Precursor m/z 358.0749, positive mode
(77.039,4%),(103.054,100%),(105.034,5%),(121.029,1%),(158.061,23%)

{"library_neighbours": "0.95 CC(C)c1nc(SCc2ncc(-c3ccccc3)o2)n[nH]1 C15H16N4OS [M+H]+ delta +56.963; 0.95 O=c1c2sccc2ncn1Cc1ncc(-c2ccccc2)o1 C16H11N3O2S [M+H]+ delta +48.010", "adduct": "[M+H]+", "formula": "C18H15NO5S", "precursor_ion": "C18H16NO5S+", "fragments": "158.061 C10H8NO+; 105.034 C7H5O+; 77.039 C6H5+", "groups": "ester; sulfone; benzene ring", "smiles": "CS(=O)(=O)c1ccc(C(=O)OCc2ncc(-c3ccccc3)o2)cc1", "instrument": "Bruker timsTOF Pro 2", "collision_energy": "40 eV", "ccs": "192.9"}
